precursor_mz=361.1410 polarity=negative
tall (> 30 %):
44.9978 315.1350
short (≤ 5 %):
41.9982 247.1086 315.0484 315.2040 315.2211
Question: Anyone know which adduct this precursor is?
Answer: [M+HCOO]-
Question: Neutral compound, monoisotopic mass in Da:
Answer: 316.1423
Question: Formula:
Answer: C17H20N2O4
Question: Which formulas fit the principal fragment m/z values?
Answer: 315.1350 C17H19N2O4-
Question: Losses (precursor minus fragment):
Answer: CH2O2 (formic acid from the adduct) to 315.1350
Question: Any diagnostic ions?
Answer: 41.9982 = cyanate
Question: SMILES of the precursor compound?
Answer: CCCOc1cccc(C(=O)NCCNC(=O)c2ccco2)c1
Question: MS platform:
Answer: Orbitrap ID-X
Question: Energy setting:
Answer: NCE 20
